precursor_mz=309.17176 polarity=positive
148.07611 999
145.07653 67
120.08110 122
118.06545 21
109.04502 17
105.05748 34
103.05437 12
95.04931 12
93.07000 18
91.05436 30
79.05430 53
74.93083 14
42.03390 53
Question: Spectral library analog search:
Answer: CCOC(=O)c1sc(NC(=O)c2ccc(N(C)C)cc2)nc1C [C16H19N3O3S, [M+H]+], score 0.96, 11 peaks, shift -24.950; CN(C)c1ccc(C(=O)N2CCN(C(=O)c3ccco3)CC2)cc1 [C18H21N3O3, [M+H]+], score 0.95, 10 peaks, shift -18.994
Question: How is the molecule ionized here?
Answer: [M+H]+
Question: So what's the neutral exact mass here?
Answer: 308.1637
Question: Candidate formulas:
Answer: C10H22ClFN8 (+1.6 ppm), C18H20N4O (+2.5 ppm), C17H25ClN2O (-3.4 ppm), C12H22F2N4O3 (-4.9 ppm); 14 CHNOPSFCl formulas within 5 ppm
Question: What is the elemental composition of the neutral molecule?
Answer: C18H20N4O
Question: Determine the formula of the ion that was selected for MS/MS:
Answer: C18H21N4O+
Question: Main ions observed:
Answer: 148.07611 C9H10NO+; 145.07653 C9H9N2+; 120.08110 C8H10N+
Question: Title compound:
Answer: 4-(DIMETHYLAMINO)-N-[(1-METHYL-1H-INDAZOL-3-YL)METHYL]BENZAMIDE
Question: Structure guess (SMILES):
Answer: c1ccc2c(CNC(=O)c3ccc(N(C)C)cc3)nn(C)c2c1
Question: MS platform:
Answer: Orbitrap ID-X
Question: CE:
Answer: NCE 60
